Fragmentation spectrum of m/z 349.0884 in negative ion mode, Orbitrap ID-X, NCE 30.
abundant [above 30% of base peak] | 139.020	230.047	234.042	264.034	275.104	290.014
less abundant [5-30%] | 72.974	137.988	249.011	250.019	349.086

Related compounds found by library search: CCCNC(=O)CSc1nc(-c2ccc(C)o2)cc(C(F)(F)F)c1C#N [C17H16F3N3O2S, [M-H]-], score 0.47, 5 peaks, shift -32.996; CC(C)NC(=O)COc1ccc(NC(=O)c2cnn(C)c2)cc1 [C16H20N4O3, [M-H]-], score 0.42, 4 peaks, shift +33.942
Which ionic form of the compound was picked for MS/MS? [M-H]-
Formula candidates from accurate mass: C13H17ClF2N4O3 (-0.1 ppm), C21H15FO4 (+0.7 ppm), C16H19ClN4OS (-3.2 ppm), C15H16FN4O3P (+3.6 ppm); 56 CHNOPSFCl formulas within 5 ppm
MolecularFormula: C16H19ClN4OS
To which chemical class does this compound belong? Organosulfur compounds > Thioethers > Aryl thioethers
Detected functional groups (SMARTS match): amide, thioether, benzene ring, pyrimidine, aryl chloride
2D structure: CCCNC(=O)CSc1cc(NCc2ccc(Cl)cc2)ncn1
